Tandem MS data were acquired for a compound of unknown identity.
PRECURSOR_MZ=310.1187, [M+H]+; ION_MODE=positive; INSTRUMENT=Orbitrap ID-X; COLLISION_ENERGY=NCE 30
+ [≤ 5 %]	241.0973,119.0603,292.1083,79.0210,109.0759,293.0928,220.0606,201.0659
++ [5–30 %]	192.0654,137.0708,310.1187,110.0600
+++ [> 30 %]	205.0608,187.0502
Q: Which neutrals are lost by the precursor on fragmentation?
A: H2O (water) to 292.1083
Q: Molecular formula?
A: C17H15N3O3
Q: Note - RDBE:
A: 12
Q: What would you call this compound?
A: N-(4-methoxyphenyl)-9-methyl-4-oxo-4H-pyrido[1,2-a]pyrimidine-3-carboxamide
Q: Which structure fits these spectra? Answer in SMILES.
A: COc1ccc(NC(=O)c2cnc3c(C)cccn3c2=O)cc1
